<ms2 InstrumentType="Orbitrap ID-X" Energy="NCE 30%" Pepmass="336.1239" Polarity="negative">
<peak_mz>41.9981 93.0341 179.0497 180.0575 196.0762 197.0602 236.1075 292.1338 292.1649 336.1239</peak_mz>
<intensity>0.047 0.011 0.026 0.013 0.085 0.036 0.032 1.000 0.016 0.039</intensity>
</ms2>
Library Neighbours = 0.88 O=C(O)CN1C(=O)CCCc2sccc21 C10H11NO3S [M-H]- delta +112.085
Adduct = [M-H]-
Neutral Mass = 337.1314
Formula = C20H19NO4
Fragments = 292.1338 C19H18NO2-; 196.0762 C13H10NO-; 41.9981 CNO-
Groups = carboxylic acid, amide, benzene ring
Smiles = c1ccc(-c2ccccc2C(=O)NC2CC3CCC2O3)c(C(=O)O)c1
